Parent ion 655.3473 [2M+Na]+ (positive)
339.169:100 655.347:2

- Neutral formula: C18H24N2O3
- Formula, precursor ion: C36H48N4NaO6+
- Interpreted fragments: 339.169 C18H24N2NaO3+
- MS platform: Bruker timsTOF Pro 2
- Collision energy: 20 eV
- Collision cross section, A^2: 238.0
